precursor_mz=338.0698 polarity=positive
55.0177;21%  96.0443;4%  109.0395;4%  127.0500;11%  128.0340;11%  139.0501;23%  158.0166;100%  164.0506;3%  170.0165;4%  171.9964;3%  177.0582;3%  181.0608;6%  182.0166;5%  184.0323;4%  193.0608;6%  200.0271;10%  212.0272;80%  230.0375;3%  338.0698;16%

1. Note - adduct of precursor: [M+H]+
2. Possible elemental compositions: C15H13ClFN3O3 (-1.3 ppm), C18H12ClN3O2 (+2.1 ppm), C15H16Cl2F3N (+4.0 ppm), C12H14ClF2N3O4 (-4.6 ppm), C8H18ClF2N5OS2 (+4.7 ppm); 46 CHNOPSFCl formulas within 5 ppm
3. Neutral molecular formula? C15H13ClFN3O3
4. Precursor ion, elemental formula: C15H14ClFN3O3+
5. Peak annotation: 212.0272 C10H8ClFNO+; 200.0271 C9H8ClFNO+; 193.0608 C9H9N2O3+; 181.0608 C8H9N2O3+; 158.0166 C7H6ClFN+; 139.0501 C6H7N2O2+; 127.0500 C5H7N2O2+; 55.0177 C3H3O+
6. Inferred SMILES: c1c(C(=O)N2CC(C(=O)Nc3ccc(F)c(Cl)c3)C2)noc1C
7. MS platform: Orbitrap ID-X
8. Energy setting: 20% (normalized)
